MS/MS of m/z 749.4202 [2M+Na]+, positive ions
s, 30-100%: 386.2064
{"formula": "C19H29N3O4", "instrument": "Bruker timsTOF Pro 2", "collision_energy": "20 eV", "ccs": "269.7"}
